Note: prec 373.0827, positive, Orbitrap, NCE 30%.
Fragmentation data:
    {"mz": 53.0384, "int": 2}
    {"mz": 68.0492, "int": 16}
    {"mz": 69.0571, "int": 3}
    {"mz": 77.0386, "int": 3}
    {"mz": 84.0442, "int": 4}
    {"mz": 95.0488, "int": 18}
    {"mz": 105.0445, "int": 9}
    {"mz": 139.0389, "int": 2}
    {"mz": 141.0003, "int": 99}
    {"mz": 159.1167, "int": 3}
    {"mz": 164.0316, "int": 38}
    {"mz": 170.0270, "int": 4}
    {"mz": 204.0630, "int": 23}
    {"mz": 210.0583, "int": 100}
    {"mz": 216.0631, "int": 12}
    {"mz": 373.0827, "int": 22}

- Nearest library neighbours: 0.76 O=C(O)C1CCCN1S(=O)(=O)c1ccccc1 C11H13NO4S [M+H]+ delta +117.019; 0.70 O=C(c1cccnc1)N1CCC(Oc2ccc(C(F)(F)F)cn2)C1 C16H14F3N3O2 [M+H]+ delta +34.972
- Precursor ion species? [M+H]+
- Which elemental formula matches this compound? C16H15F3N2O3S
- Annotated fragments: 210.0583 C10H12NO2S+, 164.0316 C6H5F3NO+, 141.0003 C6H5O2S+
- Proposed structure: FC(F)(F)c1ccnc(OC2CCN(S(=O)(=O)c3ccccc3)C2)c1
